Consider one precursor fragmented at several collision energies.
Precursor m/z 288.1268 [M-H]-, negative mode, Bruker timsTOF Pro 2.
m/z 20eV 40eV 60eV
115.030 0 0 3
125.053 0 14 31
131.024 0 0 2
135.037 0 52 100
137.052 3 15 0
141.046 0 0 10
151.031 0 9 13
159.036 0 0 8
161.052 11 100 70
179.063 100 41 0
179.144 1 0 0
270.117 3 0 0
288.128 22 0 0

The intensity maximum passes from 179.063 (C9H8FN2O-) at low energy to 135.037 (C7H4FN2-) at high energy.
1. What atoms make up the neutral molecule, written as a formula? C14H16FN5O
2. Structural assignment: CCc1nc(CN2CCC(=O)Nc3cc(F)ccc32)n[nH]1
3. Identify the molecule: 5-[(5-ethyl-1H-1,2,4-triazol-3-yl)methyl]-8-fluoro-2,3,4,5-tetrahydro-1H-1,5-benzodiazepin-2-one
